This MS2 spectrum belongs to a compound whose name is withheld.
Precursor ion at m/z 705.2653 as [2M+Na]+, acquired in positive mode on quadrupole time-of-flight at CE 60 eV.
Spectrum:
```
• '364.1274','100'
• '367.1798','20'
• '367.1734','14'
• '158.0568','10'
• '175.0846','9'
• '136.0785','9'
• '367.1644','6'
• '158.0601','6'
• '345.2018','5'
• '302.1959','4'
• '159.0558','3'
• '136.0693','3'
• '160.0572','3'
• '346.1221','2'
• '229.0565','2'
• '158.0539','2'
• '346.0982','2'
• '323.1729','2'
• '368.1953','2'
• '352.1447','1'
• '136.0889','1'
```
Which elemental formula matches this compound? C18H19N3O4. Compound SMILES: C(C(=O)NCc1c(C)cc(C)[nH]c1=O)N1C(=O)COc2ccccc21. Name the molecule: N-[(4,6-dimethyl-2-oxo-1,2-dihydropyridin-3-yl)methyl]-2-(3-oxo-3,4-dihydro-2H-1,4-benzoxazin-4-yl)acetamide.
